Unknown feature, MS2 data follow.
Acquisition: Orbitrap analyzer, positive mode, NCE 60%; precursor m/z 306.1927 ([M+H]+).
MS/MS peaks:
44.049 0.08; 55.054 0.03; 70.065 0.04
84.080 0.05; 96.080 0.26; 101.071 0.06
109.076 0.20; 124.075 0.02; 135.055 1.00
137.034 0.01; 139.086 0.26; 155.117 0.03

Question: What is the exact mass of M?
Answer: 305.1852
Question: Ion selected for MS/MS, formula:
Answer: C15H24N5O2+
Question: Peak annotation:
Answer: 139.086 C7H11N2O+, 135.055 C7H7N2O+, 109.076 C6H9N2+, 96.080 C6H10N+, 44.049 C2H6N+
Question: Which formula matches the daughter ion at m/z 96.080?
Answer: C6H10N+
Question: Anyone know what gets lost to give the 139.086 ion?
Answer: C8H13N3O
Question: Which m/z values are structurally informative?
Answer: 84.080 = tetrahydropyridinium (piperidine type)
Question: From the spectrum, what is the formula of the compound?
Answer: C15H23N5O2
Question: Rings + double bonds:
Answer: 7
Question: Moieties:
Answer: amide; tertiary amine; urea; pyridine; piperidine
Question: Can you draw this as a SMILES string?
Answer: CNC(=O)CN1CCC(NC(=O)Nc2ccnc(C)c2)CC1
